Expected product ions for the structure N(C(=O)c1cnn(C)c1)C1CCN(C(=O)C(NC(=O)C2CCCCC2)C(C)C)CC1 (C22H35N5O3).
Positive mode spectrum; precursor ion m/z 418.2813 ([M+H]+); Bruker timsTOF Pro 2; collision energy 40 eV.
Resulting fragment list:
tall, >30%: 72.0808 [C4H10N+] 84.0808 [C5H10N+] 109.0399 [C5H5N2O+] 209.1403 [C10H17N4O+] | medium, 5-30%: 83.0855 [C6H11+] 111.0806 [C7H11O+] 182.1547 [C11H20NO+] 192.1134 [C10H14N3O+] | short, <5%: 126.0666 [C5H8N3O+]
